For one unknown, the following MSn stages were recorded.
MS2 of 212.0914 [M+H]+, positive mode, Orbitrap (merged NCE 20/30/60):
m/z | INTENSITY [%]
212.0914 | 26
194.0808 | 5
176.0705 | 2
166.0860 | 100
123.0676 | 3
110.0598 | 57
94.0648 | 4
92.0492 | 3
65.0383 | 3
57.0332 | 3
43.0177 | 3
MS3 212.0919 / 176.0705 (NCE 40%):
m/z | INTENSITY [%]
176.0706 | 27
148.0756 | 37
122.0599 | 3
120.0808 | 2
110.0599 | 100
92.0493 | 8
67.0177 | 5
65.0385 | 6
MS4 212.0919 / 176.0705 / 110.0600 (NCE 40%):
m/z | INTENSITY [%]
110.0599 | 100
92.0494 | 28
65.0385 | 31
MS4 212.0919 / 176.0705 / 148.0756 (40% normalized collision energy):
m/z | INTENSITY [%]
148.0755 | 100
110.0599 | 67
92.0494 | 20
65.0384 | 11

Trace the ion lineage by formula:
C10H14NO4+, minus H4O2 gives C10H10NO2+, minus C4H2O gives C6H8NO+
C10H14NO4+, minus H4O2 gives C10H10NO2+, minus CO gives C9H10NO+
1. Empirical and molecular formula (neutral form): C10H13NO4
2. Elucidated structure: Cc1cccc(=O)n1CC(C)(O)C(=O)O
